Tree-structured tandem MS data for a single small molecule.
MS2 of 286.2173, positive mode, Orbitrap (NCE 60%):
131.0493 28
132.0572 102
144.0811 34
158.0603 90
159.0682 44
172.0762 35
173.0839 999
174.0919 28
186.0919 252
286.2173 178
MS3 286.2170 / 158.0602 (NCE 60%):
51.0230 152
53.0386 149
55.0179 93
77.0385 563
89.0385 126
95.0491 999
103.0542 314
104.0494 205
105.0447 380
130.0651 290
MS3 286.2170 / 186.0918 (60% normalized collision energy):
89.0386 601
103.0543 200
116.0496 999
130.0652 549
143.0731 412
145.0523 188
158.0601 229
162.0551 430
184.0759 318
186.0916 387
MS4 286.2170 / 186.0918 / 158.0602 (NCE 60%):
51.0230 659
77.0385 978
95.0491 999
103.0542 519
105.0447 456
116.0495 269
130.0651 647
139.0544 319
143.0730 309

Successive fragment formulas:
C19H28NO+, minus C9H20 gives C10H8NO+
C19H28NO+, minus C7H16 gives C12H12NO+, minus C2H4 gives C10H8NO+
PRECURSOR_TYPE: [M+H]+. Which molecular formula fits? C19H27NO. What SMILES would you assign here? C(CCCC)CCCCc1cc(=O)c2ccccc2n1C. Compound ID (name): 1-Methyl-2-nonylquinolin-4(1H)-one. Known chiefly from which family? Rutaceae.
